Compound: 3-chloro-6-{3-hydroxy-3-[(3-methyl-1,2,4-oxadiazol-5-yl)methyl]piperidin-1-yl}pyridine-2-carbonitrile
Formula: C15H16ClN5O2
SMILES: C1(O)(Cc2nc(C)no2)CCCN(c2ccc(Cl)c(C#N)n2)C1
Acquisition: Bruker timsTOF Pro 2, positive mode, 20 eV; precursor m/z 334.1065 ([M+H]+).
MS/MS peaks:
peak|Ion m/z|Abund|Annotation
1|316.0969|100|C15H15ClN5O+
2|232.0644|44|C12H11ClN3+
3|247.0753|24|C12H12ClN4+
4|334.1073|14|C15H17ClN5O2+
5|275.0707|10|C13H12ClN4O+
6|288.1025|10|C14H15ClN5+
7|258.0438|9|
8|166.0175|9|C7H5ClN3+
9|151.0873|8|C8H11N2O+
10|163.0874|5|C9H11N2O+
11|220.0644|4|C11H11ClN3+
12|206.0485|3|C10H9ClN3+
13|236.0600|3|C11H11ClN3O+
14|230.0484|2|C12H9ClN3+
Ion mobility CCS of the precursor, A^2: 171.3
